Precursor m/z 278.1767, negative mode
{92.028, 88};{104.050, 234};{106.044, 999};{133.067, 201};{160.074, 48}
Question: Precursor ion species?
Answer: [M-H]-
Question: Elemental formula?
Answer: C16H25NO3
Question: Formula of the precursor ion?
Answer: C16H24NO3-
Question: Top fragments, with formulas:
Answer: 133.067 C9H9O-, 106.044 C7H6O-, 104.050 C7H6N-, 92.028 C6H4O-
Question: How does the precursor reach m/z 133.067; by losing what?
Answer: C7H15NO2
Question: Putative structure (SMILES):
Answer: CC(C)COc1cccc(CNC(C(=O)O)C(C)C)c1
Question: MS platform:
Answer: Bruker timsTOF Pro 2
Question: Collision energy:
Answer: 60 eV
Question: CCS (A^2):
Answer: 169.5
